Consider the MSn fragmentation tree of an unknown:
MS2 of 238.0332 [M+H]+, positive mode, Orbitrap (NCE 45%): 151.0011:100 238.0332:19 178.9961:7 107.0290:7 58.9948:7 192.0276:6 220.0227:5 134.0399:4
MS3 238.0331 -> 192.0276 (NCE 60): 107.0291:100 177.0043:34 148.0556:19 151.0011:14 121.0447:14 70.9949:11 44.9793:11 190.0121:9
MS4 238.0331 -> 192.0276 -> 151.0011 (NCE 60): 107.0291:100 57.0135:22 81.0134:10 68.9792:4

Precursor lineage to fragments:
C11H9FNO2S+ -(CH2O2)-> C10H7FNS+ -(C2H3N)-> C8H4FS+
Provide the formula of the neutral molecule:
C11H8FNO2S
Resolved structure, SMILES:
Cc1nc(C(=O)O)c(-c2ccc(F)cc2)s1
